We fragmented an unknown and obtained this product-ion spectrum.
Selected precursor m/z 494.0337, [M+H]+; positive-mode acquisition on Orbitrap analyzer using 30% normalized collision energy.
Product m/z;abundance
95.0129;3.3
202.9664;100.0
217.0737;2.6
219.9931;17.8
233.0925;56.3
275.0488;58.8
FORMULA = C21H17Cl2N3O5S
SMILES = COc1ccc(NC(=O)c2ccco2)cc1NC(=S)NC(=O)c1cc(Cl)cc(Cl)c1OC
